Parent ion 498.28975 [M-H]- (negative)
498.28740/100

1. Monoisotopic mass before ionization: 499.2968
2. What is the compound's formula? C26H45NO6S
3. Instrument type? Orbitrap ID-X
4. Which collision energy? NCE 20
